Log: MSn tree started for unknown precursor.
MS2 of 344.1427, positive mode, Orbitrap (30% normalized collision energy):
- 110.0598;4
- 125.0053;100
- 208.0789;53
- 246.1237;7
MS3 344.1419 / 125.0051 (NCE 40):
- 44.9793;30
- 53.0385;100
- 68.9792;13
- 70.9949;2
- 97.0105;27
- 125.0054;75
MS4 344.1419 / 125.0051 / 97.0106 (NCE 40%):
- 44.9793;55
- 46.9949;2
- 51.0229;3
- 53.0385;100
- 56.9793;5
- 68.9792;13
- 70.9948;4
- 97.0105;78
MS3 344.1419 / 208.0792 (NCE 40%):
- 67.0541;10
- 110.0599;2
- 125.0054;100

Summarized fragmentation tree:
C18H22N3O2S+, minus C12H17N3O gives C6H5OS+, minus CO gives C5H5S+
C18H22N3O2S+, minus C7H8N2O gives C11H14NOS+
Adduct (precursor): [M+H]+. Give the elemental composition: C18H21N3O2S. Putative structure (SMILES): Cc1csc(C(=O)N2CCC(COc3ccc(C4CC4)nn3)C2)c1.
